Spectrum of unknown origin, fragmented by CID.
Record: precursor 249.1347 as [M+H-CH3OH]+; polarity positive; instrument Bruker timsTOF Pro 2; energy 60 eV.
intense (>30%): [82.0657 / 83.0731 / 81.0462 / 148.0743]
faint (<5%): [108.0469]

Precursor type [M+H-CH3OH]+; M(neutral) = 249.1347 + 31.0189 = 280.1536 Da.
Within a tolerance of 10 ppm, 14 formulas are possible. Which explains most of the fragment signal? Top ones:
C13H20N4O3 +0.3 ppm, 98%
C8H21ClN8O +3.4 ppm, 86%
C10H21FN4O4 -3.7 ppm, 86%
C9H16N10O +9.9 ppm, 98%
In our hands C13H20N4O3 and C9H16N10O covered the product ions equally; we went with C13H20N4O3 (+0.3 ppm, RDBE 6).
Assign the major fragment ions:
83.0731 C5H9N+, loss of C7H8N3O2
82.0657 C5H8N+, loss of C7H9N3O2
81.0462 C4H5N2+, loss of C8H12N2O2
Answer: C13H20N4O3, n1ccc(CC(=O)N2CCCC2(COC)C(=O)NC)[nH]1
